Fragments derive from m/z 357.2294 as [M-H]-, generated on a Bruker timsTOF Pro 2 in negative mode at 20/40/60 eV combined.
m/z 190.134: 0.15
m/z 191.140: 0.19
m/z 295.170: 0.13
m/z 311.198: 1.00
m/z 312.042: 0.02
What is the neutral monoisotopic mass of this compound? 358.2369
Formulas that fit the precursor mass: C20H30N4O2 (-0.6 ppm), C10H28F2N10O2 (+0.6 ppm), C17H34ClF3N2 (+1.2 ppm); 23 CHNOPSFCl formulas within 10 ppm
Elemental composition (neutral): C20H30N4O2
Double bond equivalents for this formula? 8
Any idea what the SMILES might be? Cc1nc2c(c(C)c1CCC(=O)N1CCC(CC(C)C)C1)c(=O)[nH]n2C
Identify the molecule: 1,4,6-trimethyl-5-{3-[3-(2-methylpropyl)pyrrolidin-1-yl]-3-oxopropyl}-1H,2H,3H-pyrazolo[3,4-b]pyridin-3-one
